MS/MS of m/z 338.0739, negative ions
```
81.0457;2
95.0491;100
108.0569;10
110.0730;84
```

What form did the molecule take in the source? [M-H]-. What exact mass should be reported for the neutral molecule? 339.0808. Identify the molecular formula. C15H18ClN3O2S. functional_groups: amide; methoxy; thioether; benzene ring; pyrazole; aryl chloride. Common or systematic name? 2-{[(2-chloro-5-methoxyphenyl)methyl]sulfanyl}-N-(1,3-dimethyl-1H-pyrazol-5-yl)acetamide. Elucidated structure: COc1ccc(Cl)c(CSCC(=O)Nc2cc(C)nn2C)c1. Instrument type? Bruker timsTOF Pro 2. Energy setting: 60 eV. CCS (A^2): 175.4.
